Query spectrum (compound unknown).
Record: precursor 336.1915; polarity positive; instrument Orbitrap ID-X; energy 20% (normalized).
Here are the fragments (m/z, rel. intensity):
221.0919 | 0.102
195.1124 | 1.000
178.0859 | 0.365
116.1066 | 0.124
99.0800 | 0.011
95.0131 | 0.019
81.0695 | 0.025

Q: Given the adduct [M+H]+, what is the neutral mass? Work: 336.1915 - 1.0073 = 335.1842 Da.
15 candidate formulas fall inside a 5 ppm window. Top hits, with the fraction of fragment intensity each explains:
C17H25N3O4 -0.8 ppm, 100%
C11H26N7O3P +2.2 ppm, 72%
C10H25N9O2S -2.9 ppm, 78%
C10H22FN9O3 +3.8 ppm, 78%
C8H24F3N9S +4.4 ppm, 89%
m/z 116.1066 is explained by C17H25N3O4 as C6H14NO+; no subformula of C8H24F3N9S matches it.
C17H25N3O4 was retained as the molecular formula: -0.8 ppm, RDBE 7, best fragment agreement.
Peak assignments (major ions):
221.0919 C11H13N2O3+, loss of C6H13NO
195.1124 C10H15N2O2+, loss of C7H11NO2
178.0859 C10H12NO2+, loss of C7H14N2O2
116.1066 C6H14NO+, loss of C11H12N2O3
Our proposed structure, O=C(NC1CCC(O)CC1)NC1CCN(C(=O)c2ccco2)CC1, matches the formula C17H25N3O4.
